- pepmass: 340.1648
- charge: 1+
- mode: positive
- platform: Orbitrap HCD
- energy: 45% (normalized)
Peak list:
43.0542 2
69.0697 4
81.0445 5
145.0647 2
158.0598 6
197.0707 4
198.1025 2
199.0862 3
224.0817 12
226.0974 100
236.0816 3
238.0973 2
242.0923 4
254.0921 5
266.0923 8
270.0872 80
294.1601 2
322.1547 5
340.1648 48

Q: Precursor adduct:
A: [M+H]+
Q: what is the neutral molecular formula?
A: C19H21N3O3
Q: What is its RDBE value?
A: 11
Q: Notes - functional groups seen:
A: carboxylic acid; benzene ring; pyrazole; pyrimidine
Q: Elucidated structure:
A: n12nc(C(=O)O)cc1nc(-c1ccc(OCCC(C)C)cc1)cc2C
